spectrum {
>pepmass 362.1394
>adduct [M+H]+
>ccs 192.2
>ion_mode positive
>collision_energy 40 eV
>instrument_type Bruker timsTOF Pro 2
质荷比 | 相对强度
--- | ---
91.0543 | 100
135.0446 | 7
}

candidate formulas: C22H19NO4 (+2.0 ppm), C20H21F2NOS (+2.6 ppm), C12H20ClF4N5O (+8.0 ppm); 85 CHNOPSFCl formulas within 10 ppm
formula: C22H19NO4
diagnostic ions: 91.0543 = benzyl/tropylium
smiles: O=C(Nc1ccc(OCc2ccccc2)cc1)C1COc2ccccc2O1
